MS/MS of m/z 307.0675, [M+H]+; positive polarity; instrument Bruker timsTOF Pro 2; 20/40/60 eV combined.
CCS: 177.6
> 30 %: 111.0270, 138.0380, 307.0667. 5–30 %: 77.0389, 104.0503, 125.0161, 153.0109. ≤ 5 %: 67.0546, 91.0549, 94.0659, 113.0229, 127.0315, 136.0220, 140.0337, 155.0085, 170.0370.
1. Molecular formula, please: C15H15ClN2OS
2. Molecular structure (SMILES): Cc1cc(Cl)cc(C(=O)NC2CCc3ncsc3C2)c1
3. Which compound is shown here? 3-chloro-5-methyl-N-[(6S)-4,5,6,7-tetrahydro-1,3-benzothiazol-6-yl]benzamide
